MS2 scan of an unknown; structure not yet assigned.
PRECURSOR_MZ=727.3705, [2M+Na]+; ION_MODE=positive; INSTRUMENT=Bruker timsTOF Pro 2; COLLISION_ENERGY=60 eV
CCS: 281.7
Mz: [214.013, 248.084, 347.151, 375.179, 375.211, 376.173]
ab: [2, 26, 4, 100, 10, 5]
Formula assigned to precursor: C40H48N8NaO4+
The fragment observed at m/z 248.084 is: C15H10N3O+
Which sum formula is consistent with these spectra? C20H24N4O2
Calc. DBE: 11
Functional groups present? amide; tertiary amine; benzene ring; pyrrolidine
SMILES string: O=C(Cn1nc(-c2ccccc2)ccc1=O)NCC1CCN(C2CC2)C1
